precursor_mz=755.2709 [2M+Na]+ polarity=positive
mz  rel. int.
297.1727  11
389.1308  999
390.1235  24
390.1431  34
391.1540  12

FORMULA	C18H23FN2O3S
PRECURSOR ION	C36H46F2N4NaO6S2+
INSTRUMENT	Bruker timsTOF Pro 2
COLLISION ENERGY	20/40/60 eV combined
CCS	268.4
